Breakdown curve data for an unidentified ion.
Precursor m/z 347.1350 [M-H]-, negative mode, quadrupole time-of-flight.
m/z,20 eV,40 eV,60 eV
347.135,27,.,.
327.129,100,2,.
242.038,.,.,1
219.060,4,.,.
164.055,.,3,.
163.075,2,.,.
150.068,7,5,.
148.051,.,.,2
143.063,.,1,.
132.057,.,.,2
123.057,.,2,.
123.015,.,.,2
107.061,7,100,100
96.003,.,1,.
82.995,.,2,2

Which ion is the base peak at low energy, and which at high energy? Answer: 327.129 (C17H19N4OS-) and 107.061 (C6H7N2-), respectively.
fragments: 327.129 C17H19N4OS-, 107.061 C6H7N2-
formula: C17H21FN4OS
smiles: Cc1ncc(C(=O)NCC2CC(F)CN2Cc2cccs2)c(C)n1
